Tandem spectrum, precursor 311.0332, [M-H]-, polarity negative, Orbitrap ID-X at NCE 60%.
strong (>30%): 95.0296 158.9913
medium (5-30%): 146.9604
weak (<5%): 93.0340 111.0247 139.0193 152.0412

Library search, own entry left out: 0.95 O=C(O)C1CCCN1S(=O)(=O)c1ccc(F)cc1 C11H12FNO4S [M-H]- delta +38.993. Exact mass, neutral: 312.0402. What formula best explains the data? C13H13FN2O2S2. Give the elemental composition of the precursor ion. C13H12FN2O2S2-. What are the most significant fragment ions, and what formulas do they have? 95.0296 C6H4F-. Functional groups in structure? sulfonamide; benzene ring; thiazole; aryl fluoride. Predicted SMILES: O=S(=O)(Nc1nc2c(s1)CCCC2)c1ccc(F)cc1.
